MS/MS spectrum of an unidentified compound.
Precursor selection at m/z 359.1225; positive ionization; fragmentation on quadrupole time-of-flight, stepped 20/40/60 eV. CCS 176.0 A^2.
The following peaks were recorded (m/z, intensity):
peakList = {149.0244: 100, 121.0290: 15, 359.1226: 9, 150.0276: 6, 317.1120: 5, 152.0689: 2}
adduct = [M+H]+
formula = C16H17F3N2O4
groups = amide, benzene ring, piperidine, trifluoromethyl
smiles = CC(=O)N1CC(NC(=O)c2ccc3c(c2)OCO3)CCC1C(F)(F)F
